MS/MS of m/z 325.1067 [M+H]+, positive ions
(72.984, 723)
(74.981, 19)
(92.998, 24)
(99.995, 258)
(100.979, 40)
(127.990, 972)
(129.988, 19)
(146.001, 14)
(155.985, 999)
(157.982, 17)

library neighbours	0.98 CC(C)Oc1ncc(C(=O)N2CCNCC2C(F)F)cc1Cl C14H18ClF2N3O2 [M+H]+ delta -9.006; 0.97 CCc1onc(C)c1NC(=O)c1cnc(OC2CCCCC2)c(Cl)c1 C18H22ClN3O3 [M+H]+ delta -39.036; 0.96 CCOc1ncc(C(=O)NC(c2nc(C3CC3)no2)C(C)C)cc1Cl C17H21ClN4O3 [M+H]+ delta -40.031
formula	C14H17ClN4O3
precursor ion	C14H18ClN4O3+
fragments	155.985 C6H3ClNO2+, 127.990 C5H3ClNO+, 99.995 C4H3ClN+
groups	amide, pyridine, aryl chloride
smiles	CCOc1ncc(C(=O)N(C)Cc2nc(CC)no2)cc1Cl
instrument	Bruker timsTOF Pro 2
collision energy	60 eV
ccs	179.0
